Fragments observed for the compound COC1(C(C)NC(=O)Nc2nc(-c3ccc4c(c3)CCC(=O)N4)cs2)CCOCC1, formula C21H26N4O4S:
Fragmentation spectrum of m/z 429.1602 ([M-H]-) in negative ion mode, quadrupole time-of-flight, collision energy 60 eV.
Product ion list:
+++ (>30%) at m/z 184.0644 / 189.0128 / 190.0335 / 217.0442.
++ (5-30%) at m/z 171.0565 / 183.0578 / 216.0368.
+ (<5%) at m/z 156.0683 / 173.0715 / 244.0574.
CCS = 217.5
